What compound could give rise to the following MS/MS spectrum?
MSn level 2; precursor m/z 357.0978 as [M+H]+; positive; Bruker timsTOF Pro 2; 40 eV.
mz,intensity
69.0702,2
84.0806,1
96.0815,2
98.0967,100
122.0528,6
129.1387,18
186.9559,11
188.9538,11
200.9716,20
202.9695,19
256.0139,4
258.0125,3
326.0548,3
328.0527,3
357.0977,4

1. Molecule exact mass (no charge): 356.0900
2. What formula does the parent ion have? C16H23BrFN2O+
3. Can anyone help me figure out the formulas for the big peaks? 256.0139 C11H12BrFN+; 200.9716 C8H7BrF+; 186.9559 C7H5BrF+; 129.1387 C7H17N2+; 122.0528 C8H7F+; 98.0967 C6H12N+
4. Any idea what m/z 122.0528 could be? C8H7F+
5. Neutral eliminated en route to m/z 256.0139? C5H11NO
6. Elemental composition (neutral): C16H22BrFN2O
7. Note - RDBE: 6
8. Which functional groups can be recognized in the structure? amide; secondary amine; benzene ring; piperidine; aryl fluoride; aryl bromide
9. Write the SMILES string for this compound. CNCC1CCCN(C(=O)CCc2ccc(Br)cc2F)C1
